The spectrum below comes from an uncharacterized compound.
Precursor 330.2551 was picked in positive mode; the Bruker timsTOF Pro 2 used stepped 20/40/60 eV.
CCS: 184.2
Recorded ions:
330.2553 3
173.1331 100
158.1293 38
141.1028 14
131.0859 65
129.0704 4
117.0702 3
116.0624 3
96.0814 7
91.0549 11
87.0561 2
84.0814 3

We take [M+H]+, so the intact neutral weighs 330.2551 - 1.0073 = 329.2478 Da.
Formula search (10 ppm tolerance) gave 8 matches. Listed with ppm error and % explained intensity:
C17H32FN3O2 -0.1 ppm, 26%
C20H31N3O +3.4 ppm, 99%
C17H35N3OS -6.9 ppm, 25%
C13H28FN9 +8.1 ppm, 9%
Best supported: C20H31N3O, mass error +3.4 ppm, RDBE 7.
Assign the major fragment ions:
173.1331 C13H17+, loss of C7H15N3O
158.1293 C7H16N3O+, loss of C13H16
141.1028 C7H13N2O+, loss of C13H19N
131.0859 C10H11+, loss of C10H21N3O
91.0549 C7H7+, loss of C13H25N3O; benzyl/tropylium
ID: CC(C)c1ccc2c(c1)C(NC1CCN(CC(N)=O)CC1)CCC2  FORMULA: C20H31N3O
